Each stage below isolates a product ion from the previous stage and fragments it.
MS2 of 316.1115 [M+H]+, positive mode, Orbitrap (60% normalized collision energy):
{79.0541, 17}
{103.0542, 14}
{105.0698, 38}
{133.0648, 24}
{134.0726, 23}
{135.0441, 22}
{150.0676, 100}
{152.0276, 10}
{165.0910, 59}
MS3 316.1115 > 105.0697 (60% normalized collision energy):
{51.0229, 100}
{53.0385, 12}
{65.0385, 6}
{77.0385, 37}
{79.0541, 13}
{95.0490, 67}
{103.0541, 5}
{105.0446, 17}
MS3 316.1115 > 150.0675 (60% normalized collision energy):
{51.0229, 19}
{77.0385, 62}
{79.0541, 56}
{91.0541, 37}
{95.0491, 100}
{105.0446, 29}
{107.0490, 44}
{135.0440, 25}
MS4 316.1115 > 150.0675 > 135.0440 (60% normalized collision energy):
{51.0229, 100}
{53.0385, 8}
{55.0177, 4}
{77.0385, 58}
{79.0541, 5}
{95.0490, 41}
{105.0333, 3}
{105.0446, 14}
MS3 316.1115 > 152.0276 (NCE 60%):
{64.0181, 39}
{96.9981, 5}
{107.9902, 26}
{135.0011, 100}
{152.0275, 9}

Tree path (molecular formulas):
C16H18N3O2S+ -(C8H9N3O2S)-> C8H9+
C16H18N3O2S+ -(C7H8N3S)-> C9H10O2+ -(CH3)-> C8H7O2+
C16H18N3O2S+ -(C10H12O2)-> C6H6N3S+
Q: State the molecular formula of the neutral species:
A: C16H17N3O2S
Q: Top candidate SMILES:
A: COc1ccc(CCNc2ncnc3sccc23)cc1OC
Q: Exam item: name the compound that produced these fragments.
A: N-[2-(3,4-dimethoxyphenyl)ethyl]thieno[2,3-d]pyrimidin-4-amine
